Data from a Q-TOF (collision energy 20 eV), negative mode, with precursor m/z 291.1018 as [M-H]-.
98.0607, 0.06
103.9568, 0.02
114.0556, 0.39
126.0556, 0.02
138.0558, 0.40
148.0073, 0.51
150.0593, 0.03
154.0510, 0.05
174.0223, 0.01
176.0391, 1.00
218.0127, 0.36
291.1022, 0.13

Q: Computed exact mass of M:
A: 292.1093
Q: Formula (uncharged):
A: C11H20N2O5S
Q: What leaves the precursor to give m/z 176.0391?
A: C5H9NO2
Q: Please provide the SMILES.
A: N1(C(=O)CS(=O)(=O)N(CC)CC)CCC(C(=O)O)C1
Q: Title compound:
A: 1-[2-(diethylsulfamoyl)acetyl]pyrrolidine-3-carboxylic acid
